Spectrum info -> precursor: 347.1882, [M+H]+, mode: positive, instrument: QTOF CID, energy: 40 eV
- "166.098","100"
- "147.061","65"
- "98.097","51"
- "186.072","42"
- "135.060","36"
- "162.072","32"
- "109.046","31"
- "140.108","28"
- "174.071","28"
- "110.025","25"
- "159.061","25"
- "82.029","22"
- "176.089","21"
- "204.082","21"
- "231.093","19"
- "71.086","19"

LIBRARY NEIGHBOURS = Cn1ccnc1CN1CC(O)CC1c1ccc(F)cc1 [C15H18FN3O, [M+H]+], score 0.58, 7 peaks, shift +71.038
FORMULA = C18H23FN4O2
FRAGMENTS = 176.089 C11H11FN+, 174.071 C11H9FN+, 162.072 C10H9FN+, 147.061 C10H8F+, 135.060 C9H8F+, 110.025 C5H4NO2+, 109.046 C7H6F+, 71.086 C5H11+
DIAGNOSTIC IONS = 109.046 = fluorobenzyl
SMILES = CC(C)CCn1cc(C(=O)N2CC(O)CC2c2cccc(F)c2)nn1
